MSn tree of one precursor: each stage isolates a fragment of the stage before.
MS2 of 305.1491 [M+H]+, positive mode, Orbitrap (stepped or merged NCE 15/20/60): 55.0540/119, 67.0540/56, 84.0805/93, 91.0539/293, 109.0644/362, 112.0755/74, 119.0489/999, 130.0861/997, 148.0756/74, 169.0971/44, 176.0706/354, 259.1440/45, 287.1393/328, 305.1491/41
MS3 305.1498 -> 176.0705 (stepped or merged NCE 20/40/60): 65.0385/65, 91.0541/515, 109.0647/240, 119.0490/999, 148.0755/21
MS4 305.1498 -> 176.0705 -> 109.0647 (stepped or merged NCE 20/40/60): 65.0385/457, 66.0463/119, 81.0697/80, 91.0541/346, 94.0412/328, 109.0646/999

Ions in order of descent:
C16H21N2O4+ -(C6H11NO2)-> C10H10NO2+ -(C3HNO)-> C7H9O+
Question: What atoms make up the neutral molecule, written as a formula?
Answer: C16H20N2O4
Question: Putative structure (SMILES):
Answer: Cc1cccc(C(=O)NCC(=O)NCC2(C(=O)O)CCC2)c1
